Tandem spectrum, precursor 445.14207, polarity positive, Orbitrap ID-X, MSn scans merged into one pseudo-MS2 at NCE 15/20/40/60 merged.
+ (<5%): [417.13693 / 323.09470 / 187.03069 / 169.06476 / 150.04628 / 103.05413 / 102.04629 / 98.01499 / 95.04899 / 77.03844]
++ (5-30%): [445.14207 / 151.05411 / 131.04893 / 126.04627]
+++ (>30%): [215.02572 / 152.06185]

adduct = [M+H]+
neutral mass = 444.1353
candidate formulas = C21H26ClFO7 (-0.7 ppm), C25H21ClN4O2 (-1.1 ppm), C13H29ClF3N4O3PS (+2.1 ppm), C15H27ClF5N2O3P (-4.5 ppm); 141 CHNOPSFCl formulas within 5 ppm
formula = C25H21ClN4O2
precursor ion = C25H22ClN4O2+
diagnostic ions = 77.03844 = phenyl
groups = amide, benzene ring, aryl chloride
smiles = O=C(c1ccc(-c2cccc(Cl)c2)cc1)N1CC(n2cc(COc3ccccc3)nn2)C1
